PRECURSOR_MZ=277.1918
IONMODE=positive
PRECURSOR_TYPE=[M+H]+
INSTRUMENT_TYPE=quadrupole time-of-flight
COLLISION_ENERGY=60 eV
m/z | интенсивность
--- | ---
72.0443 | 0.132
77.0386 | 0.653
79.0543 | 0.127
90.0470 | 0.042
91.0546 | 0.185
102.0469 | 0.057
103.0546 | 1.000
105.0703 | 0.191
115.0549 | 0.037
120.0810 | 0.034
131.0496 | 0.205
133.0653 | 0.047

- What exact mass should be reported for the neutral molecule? 276.1838
- What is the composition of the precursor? C16H25N2O2+
- Main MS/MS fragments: 131.0496 C9H7O+; 103.0546 C8H7+; 77.0386 C6H5+
- Assignment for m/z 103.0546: C8H7+
- Interpret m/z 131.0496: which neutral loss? C7H18N2O
- Peaks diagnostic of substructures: 91.0546 = benzyl/tropylium; 77.0386 = phenyl
- Neutral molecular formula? C16H24N2O2
- Sum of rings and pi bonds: 6
- Functional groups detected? amide, benzene ring
- State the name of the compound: N,N-dimethyl-3-[2-(2-methylbutanamido)ethyl]benzamide
- SMILES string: CCC(C)C(=O)NCCc1cccc(C(=O)N(C)C)c1
